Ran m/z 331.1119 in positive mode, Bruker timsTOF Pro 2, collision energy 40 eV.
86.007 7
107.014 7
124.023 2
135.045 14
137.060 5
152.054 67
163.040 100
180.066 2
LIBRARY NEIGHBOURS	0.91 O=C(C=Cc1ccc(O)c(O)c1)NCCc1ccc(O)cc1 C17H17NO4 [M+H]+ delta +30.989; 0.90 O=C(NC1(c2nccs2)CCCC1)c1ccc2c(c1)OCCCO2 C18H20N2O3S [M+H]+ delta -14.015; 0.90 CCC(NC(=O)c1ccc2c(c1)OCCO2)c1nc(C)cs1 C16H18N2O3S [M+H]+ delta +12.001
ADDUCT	[M+H]+
FORMULA	C17H18N2O3S
PRECURSOR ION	C17H19N2O3S+
FRAGMENTS	163.040 C9H7O3+, 152.054 C8H10NS+, 137.060 C8H9O2+, 135.045 C8H7O2+, 107.014 C6H3O2+, 86.007 C3H4NS+
SMILES	O=C(NC1(c2nccs2)CCCC1)c1ccc2c(c1)OCCO2
